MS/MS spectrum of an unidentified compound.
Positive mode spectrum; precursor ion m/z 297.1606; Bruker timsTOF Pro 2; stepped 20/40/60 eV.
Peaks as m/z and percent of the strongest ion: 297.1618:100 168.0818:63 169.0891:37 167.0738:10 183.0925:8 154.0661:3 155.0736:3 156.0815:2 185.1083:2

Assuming [M+H]+, what neutral mass results? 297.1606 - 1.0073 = 296.1533 Da.
Formula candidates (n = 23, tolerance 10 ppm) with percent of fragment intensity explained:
C9H22FN6O2P +2.5 ppm, 61%
C18H20N2O2 +2.9 ppm, 100%
C8H18F2N8O2 +4.2 ppm, 59%
C11H17FN8O +8.1 ppm, 98%
C13H18F2N6 -9.4 ppm, 42%
Rather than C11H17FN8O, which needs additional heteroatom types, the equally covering C18H20N2O2 is selected (+2.9 ppm, RDBE 10).
Subformula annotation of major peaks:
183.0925 C12H11N2+, loss of C6H10O2
169.0891 C12H11N+, loss of C6H10NO2
168.0818 C12H10N+, loss of C6H11NO2
167.0738 C12H9N+, loss of C6H12NO2
Here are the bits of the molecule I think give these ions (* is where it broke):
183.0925 *NCc1ccc(-c2cccnc2)cc1
169.0891 *Cc1ccc(-c2cccnc2)cc1
168.0818 *Cc1ccc(-c2cccnc2)cc1
167.0738 *Cc1ccc(-c2cccnc2)cc1
The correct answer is N-{[4-(pyridin-3-yl)phenyl]methyl}oxane-3-carboxamide, C18H20N2O2, SMILES O=C(NCc1ccc(-c2cccnc2)cc1)C1CCCOC1.
